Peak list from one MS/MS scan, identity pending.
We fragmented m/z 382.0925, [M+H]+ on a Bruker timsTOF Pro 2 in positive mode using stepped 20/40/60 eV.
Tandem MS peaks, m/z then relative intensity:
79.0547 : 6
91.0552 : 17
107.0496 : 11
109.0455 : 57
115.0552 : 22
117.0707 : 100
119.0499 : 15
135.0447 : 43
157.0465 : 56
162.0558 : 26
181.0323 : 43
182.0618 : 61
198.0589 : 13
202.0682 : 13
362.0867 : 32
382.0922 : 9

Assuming [M+H]+, what neutral mass results? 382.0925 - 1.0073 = 381.0852 Da.
Of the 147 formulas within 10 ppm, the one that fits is C18H17F2NO4S (+1.5 ppm, RDBE 10).
Peak-by-peak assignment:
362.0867 C18H17FNO4S+, loss of hydrogen fluoride (FH)
198.0589 C9H12NO2S+, loss of C9H6F2O2
181.0323 C9H9O2S+, loss of C9H9F2NO2
157.0465 C8H7F2O+, loss of C10H11NO3S
107.0496 C7H7O+, loss of C11H11F2NO3S
79.0547 C6H7+, loss of C12H11F2NO4S
Parts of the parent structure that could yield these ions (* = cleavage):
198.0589 *NC1CS(=O)(=O)Cc2ccccc21
181.0323 *C1CS(=O)(=O)Cc2ccccc21
157.0465 *Cc1ccccc1OC(F)F
107.0496 *Cc1ccccc1O*
Our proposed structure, O=C(Cc1ccccc1OC(F)F)NC1CS(=O)(=O)Cc2ccccc21, matches the formula C18H17F2NO4S.
